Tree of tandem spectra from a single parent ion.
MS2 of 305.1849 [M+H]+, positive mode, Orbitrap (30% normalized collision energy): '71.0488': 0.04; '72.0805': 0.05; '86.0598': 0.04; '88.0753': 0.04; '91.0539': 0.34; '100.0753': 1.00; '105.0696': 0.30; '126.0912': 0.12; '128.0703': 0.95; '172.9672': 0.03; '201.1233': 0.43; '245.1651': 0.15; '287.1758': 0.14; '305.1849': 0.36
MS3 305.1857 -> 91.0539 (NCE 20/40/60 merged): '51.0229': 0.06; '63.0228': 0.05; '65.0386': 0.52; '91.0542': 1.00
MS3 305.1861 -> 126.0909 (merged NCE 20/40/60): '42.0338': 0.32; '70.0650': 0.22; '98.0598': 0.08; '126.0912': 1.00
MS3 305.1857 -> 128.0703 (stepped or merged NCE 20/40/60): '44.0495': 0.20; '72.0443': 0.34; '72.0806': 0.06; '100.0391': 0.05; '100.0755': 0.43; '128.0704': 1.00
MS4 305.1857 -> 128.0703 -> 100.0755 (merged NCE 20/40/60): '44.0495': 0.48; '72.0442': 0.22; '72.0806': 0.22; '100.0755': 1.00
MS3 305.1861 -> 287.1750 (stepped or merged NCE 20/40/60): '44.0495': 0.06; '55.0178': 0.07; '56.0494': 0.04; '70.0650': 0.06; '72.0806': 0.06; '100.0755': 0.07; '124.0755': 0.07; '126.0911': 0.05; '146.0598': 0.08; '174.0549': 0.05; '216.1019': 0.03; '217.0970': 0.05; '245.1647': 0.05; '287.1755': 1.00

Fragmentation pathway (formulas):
C17H25N2O3+ -(C10H13NO2)-> C7H12NO+
C17H25N2O3+ -(C11H15NO)-> C6H10NO2+ -(CO)-> C5H10NO+
C17H25N2O3+ -(H2O)-> C17H23N2O2+
Which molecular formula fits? C17H24N2O3. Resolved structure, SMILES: CCN1CCOC(CC(=O)Nc2ccc(C(C)C)cc2)C1=O.
